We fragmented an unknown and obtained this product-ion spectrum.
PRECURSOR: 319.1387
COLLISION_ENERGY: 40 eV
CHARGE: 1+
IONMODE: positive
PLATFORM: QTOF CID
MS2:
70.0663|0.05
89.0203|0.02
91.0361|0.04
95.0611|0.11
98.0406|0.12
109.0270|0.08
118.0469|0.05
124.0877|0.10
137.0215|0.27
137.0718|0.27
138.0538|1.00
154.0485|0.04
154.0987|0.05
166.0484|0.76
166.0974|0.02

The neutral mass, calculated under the [M+H]+ assumption, is 319.1387 - 1.0073 = 318.1314 Da.
Exam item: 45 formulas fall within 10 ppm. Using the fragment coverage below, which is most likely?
C14H21F2N2O2P +1.7 ppm, 100%
C13H17F3N4O2 +3.3 ppm, 100%
C13H20F2N4OS -3.7 ppm, 100%
C12H19FN4O5 -7.9 ppm, 100%
No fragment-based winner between C13H17F3N4O2 and C12H19FN4O5; C13H17F3N4O2 is assigned (+3.3 ppm, RDBE 6).
Identify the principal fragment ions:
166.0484 C6H7F3NO+, loss of C7H11N3O
137.0215 C5H4F3O+, loss of C8H14N4O
118.0469 C5H6F2N+, loss of C8H12FN3O2
109.0270 C4H4F3+, loss of C9H14N4O2
98.0406 C5H5FN+, loss of C8H13F2N3O2
91.0361 C4H5F2+, loss of C9H13FN4O2
70.0663 C4H8N+, loss of C9H10F3N3O2; pyrrolinium (proline/pyrrolidine immonium)
Assign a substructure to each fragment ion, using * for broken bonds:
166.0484 *C(=O)C1CNCC1C(F)(F)F
Confirmed: Cc1nc(C2(NC(=O)C3CNCC3C(F)(F)F)CCC2)no1 (C13H17F3N4O2).
